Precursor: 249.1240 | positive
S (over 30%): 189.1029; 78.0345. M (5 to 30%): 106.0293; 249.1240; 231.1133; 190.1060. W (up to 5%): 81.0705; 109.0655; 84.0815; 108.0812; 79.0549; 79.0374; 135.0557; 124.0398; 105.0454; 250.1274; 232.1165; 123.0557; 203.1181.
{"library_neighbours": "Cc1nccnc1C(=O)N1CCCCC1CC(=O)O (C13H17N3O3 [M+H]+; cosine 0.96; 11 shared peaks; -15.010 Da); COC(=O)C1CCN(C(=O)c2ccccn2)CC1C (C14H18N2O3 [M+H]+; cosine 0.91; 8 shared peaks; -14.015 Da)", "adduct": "[M+H]+", "candidate_formulas": "C10H17FN2O4 (-2.1 ppm), C13H16N2O3 (+2.5 ppm), C8H16F4N2O2 (+7.8 ppm), C13H16F4 (-8.4 ppm); 11 CHNOPSFCl formulas within 10 ppm", "formula": "C13H16N2O3", "fragments": "231.1133 C13H15N2O2+; 189.1029 C11H13N2O+; 109.0655 C7H9O+; 108.0812 C7H10N+; 106.0293 C6H4NO+; 84.0815 C5H10N+; 81.0705 C6H9+; 78.0345 C5H4N+", "neutral_losses": "H2O (water) to 231.1133, C2H4O2 (acetic acid) to 189.1029", "rdbe": "7", "smiles": "O=C(O)CC1CCCCN1C(=O)c1ccccn1", "instrument": "Bruker timsTOF Pro 2", "collision_energy": "20/40/60 eV combined", "ccs": "152.7"}
